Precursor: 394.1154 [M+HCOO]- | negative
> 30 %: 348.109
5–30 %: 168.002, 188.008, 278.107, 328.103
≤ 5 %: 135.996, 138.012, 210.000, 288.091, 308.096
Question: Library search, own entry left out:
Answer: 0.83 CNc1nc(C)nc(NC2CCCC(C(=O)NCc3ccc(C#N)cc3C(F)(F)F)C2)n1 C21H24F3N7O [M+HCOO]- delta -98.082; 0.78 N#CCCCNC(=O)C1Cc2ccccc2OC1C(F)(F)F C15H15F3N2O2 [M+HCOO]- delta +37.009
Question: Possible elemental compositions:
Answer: C15H19ClF3N3O (+0.9 ppm), C10H17ClFN9O2 (-1.7 ppm), C10H20ClN9OS (-8.0 ppm), C19H13F2N5 (+9.4 ppm); 79 CHNOPSFCl formulas within 10 ppm
Question: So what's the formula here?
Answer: C15H19ClF3N3O
Question: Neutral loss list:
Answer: CH2O2 (formic acid from the adduct) to 348.109
Question: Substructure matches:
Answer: tertiary amine, urea, benzene ring, piperidine, trifluoromethyl, aryl chloride
Question: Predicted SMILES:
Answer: CN1CCC(NC(=O)NC(c2ccc(Cl)cc2)C(F)(F)F)CC1
Question: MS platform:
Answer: Bruker timsTOF Pro 2
Question: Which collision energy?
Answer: 20/40/60 eV combined
Question: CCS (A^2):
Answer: 189.8
